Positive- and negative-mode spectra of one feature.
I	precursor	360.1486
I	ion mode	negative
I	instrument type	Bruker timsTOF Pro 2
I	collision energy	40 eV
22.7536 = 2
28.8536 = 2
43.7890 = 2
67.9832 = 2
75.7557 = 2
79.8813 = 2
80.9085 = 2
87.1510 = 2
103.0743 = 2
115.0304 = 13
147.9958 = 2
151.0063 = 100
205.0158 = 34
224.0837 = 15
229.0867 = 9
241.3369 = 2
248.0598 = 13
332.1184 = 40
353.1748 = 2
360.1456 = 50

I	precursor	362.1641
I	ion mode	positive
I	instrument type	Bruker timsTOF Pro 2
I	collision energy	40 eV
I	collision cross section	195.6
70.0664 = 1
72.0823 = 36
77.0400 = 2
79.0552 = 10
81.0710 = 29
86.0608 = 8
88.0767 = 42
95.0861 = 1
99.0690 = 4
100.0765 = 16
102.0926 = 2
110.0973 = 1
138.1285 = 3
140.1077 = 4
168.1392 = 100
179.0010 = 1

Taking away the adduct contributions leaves 361.1559 from 360.1486 as [M-H]-; 361.1568 from 362.1641 as [M+H]+.
- Formula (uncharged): C19H24ClN3O2
- Fragment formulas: from the [M+H]+ precursor, 168.1392 C10H18NO+, 100.0765 C5H10NO+, 88.0767 C4H10NO+, 81.0710 C6H9+, 72.0823 C4H10N+
- SMILES: N#Cc1ccc(NC(=O)CCN2CCOCC(C3CCC3)C2)cc1Cl
